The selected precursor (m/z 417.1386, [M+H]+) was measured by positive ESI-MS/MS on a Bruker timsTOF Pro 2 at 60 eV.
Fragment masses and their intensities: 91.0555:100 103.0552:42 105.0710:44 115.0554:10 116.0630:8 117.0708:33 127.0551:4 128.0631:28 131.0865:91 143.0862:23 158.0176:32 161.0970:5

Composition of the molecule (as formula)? C22H22ClFN2O3
Elucidated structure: O=C1C(NC(=O)C2(c3ccccc3)CCOCC2)CCN1c1ccc(F)c(Cl)c1
